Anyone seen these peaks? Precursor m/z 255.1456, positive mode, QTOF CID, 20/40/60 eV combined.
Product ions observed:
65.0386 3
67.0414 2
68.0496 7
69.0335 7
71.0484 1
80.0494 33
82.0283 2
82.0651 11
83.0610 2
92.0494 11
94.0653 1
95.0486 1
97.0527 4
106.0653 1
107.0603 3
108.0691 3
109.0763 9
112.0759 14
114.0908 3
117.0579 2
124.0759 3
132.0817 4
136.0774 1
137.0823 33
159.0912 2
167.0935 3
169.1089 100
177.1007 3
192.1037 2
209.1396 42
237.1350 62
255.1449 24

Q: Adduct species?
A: [M+H]+
Q: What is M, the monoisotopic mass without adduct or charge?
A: 254.1379
Q: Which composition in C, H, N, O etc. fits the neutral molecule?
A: C11H18N4O3
Q: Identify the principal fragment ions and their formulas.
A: 237.1350 C11H17N4O2+, 209.1396 C10H17N4O+, 169.1089 C7H13N4O+, 137.0823 C6H9N4+, 112.0759 C6H10NO+, 92.0494 C6H6N+, 82.0651 C5H8N+, 80.0494 C5H6N+
Q: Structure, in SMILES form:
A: COC1CN(C(=O)C(C)(C)O)CC1c1c[nH]nn1
